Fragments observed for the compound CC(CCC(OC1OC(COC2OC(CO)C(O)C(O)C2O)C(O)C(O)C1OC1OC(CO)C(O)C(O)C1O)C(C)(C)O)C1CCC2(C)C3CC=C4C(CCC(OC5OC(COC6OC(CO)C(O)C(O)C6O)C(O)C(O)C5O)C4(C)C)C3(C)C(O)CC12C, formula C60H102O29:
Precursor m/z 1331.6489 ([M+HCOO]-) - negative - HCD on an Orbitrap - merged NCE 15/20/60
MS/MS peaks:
(71.0134 | 100)
(101.0238 | 77)
(113.0241 | 51)
(89.0239 | 47)
(85.0292 | 42)
(1285.6333 | 39)
(73.0291 | 30)
